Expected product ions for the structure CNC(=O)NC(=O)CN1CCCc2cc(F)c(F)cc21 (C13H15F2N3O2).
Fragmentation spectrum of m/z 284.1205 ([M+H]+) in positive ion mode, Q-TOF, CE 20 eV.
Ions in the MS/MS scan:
115.0504 8 C4H7N2O2+
169.0710 2 C9H9F2N+
182.0785 100 C10H10F2N+
227.1004 3 C11H13F2N2O+
253.0790 83 C12H11F2N2O2+
CCS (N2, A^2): 160.6
